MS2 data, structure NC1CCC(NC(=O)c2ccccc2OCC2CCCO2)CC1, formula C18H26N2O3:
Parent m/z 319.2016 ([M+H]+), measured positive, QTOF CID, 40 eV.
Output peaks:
81.071 15
83.050 100
85.065 11
87.045 12
95.049 9
98.097 19
121.029 24
123.045 40
131.050 9
131.087 17
135.045 15
138.056 13
159.045 22
159.081 10
187.076 32
205.087 9
CCS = 181.2
